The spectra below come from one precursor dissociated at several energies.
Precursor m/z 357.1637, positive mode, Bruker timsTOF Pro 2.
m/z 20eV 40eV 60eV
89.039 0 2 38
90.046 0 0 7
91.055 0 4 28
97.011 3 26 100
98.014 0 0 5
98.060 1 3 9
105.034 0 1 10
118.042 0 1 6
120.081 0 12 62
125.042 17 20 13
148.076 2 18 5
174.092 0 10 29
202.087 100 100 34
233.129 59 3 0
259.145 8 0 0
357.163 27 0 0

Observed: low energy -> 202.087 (C12H12NO2+) base peak; high energy -> 97.011 (C5H5S+) base peak.
{"adduct": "[M+H]+", "fragments": "233.129 C13H17N2O2+; 202.087 C12H12NO2+; 174.092 C11H12NO+; 148.076 C9H10NO+; 125.042 C7H9S+; 120.081 C8H10N+; 105.034 C7H5O+; 97.011 C5H5S+", "formula": "C20H24N2O2S", "name": "N-methyl-4-[(2-oxopyrrolidin-1-yl)methyl]-N-[1-(thiophen-3-yl)propan-2-yl]benzamide", "smiles": "N1(Cc2ccc(C(=O)N(C)C(C)Cc3ccsc3)cc2)CCCC1=O"}
